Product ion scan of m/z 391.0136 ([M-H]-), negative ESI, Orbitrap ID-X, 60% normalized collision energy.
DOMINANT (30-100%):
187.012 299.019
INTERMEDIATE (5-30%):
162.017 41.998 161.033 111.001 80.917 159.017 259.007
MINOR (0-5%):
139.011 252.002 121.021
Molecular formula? C15H12ClF3N2O3S. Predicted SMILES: c1cc(C(F)(F)F)cnc1S(=O)(=O)CCNC(=O)c1ccc(Cl)cc1.
